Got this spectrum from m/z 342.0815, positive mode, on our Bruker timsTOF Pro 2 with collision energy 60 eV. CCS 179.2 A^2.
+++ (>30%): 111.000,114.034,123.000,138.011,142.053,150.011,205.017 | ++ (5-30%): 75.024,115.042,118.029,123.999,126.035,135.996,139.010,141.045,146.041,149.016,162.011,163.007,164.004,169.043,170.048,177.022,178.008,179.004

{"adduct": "[M+H]+", "formula": "C18H13ClFN3O", "name": "1-[1-(2-chlorophenyl)-1H-pyrazole-4-carbonyl]-6-fluoro-2,3-dihydro-1H-indole", "smiles": "O=C(c1cnn(-c2ccccc2Cl)c1)N1CCc2ccc(F)cc21"}
